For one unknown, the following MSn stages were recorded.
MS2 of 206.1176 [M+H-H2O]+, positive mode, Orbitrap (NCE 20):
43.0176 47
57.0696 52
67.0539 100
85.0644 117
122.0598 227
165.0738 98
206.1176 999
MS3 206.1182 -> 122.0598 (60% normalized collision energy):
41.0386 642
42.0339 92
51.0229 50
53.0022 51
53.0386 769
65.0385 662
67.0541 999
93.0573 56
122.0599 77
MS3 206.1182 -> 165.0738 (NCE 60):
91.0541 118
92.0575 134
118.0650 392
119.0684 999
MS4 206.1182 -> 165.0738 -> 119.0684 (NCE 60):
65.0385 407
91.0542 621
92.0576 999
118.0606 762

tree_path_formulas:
C12H16NO2+ -(C5H8O)-> C7H8NO+
formula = C12H17NO3
smiles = C(=O)(O)c1cc(C)n(C2CCCOC2)c1C
